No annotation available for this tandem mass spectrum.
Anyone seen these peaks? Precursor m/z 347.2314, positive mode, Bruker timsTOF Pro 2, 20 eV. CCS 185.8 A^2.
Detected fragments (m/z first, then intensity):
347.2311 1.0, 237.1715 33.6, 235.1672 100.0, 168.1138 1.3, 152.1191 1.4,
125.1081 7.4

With [M+H]+ as the ion type, we get M = 347.2314 - 1.0073 = 346.2241.
10 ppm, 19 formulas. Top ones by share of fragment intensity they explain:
C13H27FN8O2 +0.1 ppm, 100%
C18H29F3N2O +2.7 ppm, 100%
C16H26N8O +3.4 ppm, 100%
C20H30N2O3 -4.4 ppm, 100%
C17H31FN2O4 -7.7 ppm, 100%
While C16H26N8O and C20H30N2O3 explain an equal share of the peaks, the assignment goes to C16H26N8O (+3.4 ppm, RDBE 8).
Fragment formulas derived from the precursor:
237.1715 C12H21N4O+, loss of C4H6N4
235.1672 C11H19N6+, loss of C5H8N2O
125.1081 C7H13N2+, loss of C9H14N6O
Suggested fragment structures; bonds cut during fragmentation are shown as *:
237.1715 *CN1CCN(C(C)c2nc(C(C)C)no2)CC1
235.1672 *C(C)N1CCN(Cc2nnnn2C2CC2)CC1
125.1081 *CN1CCN(C(*)C)CC1
The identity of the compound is CC(C)c1noc(C(C)N2CCN(Cc3nnnn3C3CC3)CC2)n1, formula C16H26N8O.
